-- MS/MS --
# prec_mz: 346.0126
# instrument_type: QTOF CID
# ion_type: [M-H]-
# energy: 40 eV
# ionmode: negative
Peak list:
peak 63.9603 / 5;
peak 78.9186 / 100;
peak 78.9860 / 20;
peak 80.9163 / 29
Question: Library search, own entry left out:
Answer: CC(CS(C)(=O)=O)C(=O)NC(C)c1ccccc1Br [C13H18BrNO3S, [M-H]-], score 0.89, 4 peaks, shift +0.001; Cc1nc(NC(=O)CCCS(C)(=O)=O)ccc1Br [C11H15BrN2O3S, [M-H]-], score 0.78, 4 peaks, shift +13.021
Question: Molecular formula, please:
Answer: C13H18BrNO3S
Question: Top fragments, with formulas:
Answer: 78.9860 CH3O2S-, 78.9186 Br-
Question: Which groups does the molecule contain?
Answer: amide; sulfone; benzene ring; aryl bromide
Question: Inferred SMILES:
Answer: CC(C)(NC(=O)CCS(C)(=O)=O)c1ccccc1Br
Question: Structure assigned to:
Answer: N-[2-(2-bromophenyl)propan-2-yl]-3-methanesulfonylpropanamide
